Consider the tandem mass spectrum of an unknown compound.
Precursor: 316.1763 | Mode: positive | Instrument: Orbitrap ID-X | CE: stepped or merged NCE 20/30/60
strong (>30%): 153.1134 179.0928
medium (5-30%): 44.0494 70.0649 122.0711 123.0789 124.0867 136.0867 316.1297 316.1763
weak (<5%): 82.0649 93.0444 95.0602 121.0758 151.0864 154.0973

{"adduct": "[M+H]+", "formula": "C16H21N5O2", "smiles": "COc1ccc(NC(=O)NCc2nccc(N(C)C)n2)c(C)c1"}
